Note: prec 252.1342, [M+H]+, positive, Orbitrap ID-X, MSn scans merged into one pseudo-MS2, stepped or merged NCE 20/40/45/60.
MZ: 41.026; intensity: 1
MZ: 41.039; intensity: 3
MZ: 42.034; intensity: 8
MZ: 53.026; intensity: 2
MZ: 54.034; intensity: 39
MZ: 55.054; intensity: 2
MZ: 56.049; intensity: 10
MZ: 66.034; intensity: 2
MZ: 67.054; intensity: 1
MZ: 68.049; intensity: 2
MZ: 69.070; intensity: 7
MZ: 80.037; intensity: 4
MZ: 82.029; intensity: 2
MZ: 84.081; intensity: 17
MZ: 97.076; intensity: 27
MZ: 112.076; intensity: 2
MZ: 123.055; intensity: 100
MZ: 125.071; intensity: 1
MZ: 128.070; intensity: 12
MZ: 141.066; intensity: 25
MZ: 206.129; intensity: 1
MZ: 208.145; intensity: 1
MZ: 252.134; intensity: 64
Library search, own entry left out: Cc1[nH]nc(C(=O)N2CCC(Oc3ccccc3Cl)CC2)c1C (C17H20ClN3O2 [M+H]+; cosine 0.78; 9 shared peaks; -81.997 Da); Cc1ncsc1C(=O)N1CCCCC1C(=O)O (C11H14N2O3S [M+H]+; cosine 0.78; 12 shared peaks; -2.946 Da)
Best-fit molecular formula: C12H17N3O3
Fragment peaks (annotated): 128.070 C6H10NO2+; 123.055 C6H7N2O+; 97.076 C5H9N2+; 84.081 C5H10N+; 54.034 C3H4N+
Any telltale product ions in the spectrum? 84.081 = tetrahydropyridinium (piperidine type)
Top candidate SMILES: Cc1cc(C(=O)N2CCCCC2C(=O)O)n(C)n1
